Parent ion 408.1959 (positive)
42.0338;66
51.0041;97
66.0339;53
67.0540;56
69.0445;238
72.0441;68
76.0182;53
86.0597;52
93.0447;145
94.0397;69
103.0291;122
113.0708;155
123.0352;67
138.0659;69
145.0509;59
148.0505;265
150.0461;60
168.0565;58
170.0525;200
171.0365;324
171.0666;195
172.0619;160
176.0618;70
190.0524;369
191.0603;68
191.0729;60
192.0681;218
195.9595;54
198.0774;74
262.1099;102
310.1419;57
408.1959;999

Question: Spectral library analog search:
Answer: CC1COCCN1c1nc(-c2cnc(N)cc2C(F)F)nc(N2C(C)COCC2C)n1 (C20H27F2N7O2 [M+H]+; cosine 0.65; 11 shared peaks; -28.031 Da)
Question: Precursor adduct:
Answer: [M+H]+
Question: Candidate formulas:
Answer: C18H23F2N7O2 (+1.2 ppm), C18H31F2N3OS2 (+2.4 ppm), C10H30FN9O3S2 (-2.7 ppm), C21H22FN7O (+4.0 ppm); 52 CHNOPSFCl formulas within 5 ppm
Question: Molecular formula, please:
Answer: C18H23F2N7O2
Question: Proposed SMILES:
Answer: CC1COCCN1c1nc(-c2cnc(N)cc2C(F)F)nc(N2CCOCC2)n1
Question: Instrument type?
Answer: Orbitrap ID-X, MSn scans merged into one pseudo-MS2
Question: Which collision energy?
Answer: NCE 20/40/60/75 merged
